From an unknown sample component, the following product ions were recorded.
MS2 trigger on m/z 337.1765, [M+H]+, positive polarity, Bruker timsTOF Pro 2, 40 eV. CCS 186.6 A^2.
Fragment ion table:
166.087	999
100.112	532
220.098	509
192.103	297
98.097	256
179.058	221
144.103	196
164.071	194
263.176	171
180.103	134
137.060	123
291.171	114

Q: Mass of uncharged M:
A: 336.1685
Q: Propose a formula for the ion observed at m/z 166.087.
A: C9H12NO2+
Q: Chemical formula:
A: C17H24N2O5
Q: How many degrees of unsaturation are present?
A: 7
Q: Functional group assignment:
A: carboxylic acid, lactam, methoxy, tertiary amine, benzene ring
Q: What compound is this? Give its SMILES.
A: CCCN(CC(=O)O)C1CCN(c2cc(OC)cc(OC)c2)C1=O
